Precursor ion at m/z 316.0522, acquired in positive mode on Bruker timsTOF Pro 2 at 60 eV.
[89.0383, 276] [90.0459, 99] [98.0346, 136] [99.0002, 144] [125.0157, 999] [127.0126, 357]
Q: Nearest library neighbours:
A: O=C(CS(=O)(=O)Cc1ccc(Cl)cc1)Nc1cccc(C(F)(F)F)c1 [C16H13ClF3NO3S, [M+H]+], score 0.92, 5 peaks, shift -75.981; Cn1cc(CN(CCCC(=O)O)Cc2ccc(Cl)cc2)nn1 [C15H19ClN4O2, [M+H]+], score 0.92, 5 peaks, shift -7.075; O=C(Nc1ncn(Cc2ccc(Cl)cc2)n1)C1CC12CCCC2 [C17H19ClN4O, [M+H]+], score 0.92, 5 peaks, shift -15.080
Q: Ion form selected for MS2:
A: [M+H]+
Q: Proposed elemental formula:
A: C12H14ClN3O3S
Q: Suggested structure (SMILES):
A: CCCn1c(O)nnc1S(=O)(=O)Cc1ccc(Cl)cc1
